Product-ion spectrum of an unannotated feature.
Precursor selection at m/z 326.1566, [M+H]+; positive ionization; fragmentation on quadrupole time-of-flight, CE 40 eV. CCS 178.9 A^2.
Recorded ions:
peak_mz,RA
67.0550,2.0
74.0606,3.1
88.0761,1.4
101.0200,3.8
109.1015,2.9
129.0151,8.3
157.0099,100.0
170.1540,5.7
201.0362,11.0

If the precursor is [M+H]+, then M = 326.1566 - 1.0073 = 325.1493 Da.
My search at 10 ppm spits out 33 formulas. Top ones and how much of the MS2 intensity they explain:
C12H27N3O3S2 -0.2 ppm, 97%
C17H21F2NO3 +1.1 ppm, 100%
C12H19N7O4 -1.6 ppm, 100%
C11H23N3O8 +2.5 ppm, 97%
C13H20FN7S +2.6 ppm, 97%
Fragment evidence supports C17H21F2NO3 and C12H19N7O4 equally; accepted formula C17H21F2NO3 at +1.1 ppm with RDBE 7.
Fragment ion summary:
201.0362 C9H7F2O3+, loss of C8H15N
170.1540 C10H20NO+, loss of C7H2F2O2
157.0099 C7H3F2O2+, loss of C10H19NO
129.0151 C6H3F2O+, loss of C11H19NO2
101.0200 C5H3F2+, loss of C12H19NO3
74.0606 C3H8NO+, loss of C14H14F2O2
The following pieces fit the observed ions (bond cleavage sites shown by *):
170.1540 *N1CCOC(C2CCCCC2)C1
157.0099 *C(=O)c1cc(F)c(O)c(F)c1
129.0151 *c1cc(F)c(O)c(F)c1
The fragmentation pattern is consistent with O=C(c1cc(F)c(O)c(F)c1)N1CCOC(C2CCCCC2)C1, formula C17H21F2NO3.
